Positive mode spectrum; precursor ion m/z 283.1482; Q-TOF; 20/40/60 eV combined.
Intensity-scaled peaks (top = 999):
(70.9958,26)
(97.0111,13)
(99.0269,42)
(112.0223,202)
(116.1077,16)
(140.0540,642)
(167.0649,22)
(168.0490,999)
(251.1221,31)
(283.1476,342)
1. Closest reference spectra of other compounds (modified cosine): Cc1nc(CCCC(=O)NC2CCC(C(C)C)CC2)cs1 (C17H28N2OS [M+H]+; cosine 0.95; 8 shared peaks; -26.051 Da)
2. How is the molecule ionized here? [M+H]+
3. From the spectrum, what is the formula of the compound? C14H22N2O2S
4. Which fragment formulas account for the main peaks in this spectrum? 251.1221 C13H19N2OS+; 168.0490 C8H10NOS+; 140.0540 C7H10NS+; 112.0223 C5H6NS+
5. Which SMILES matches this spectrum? COCC1CCC1NC(=O)CCCc1csc(C)n1
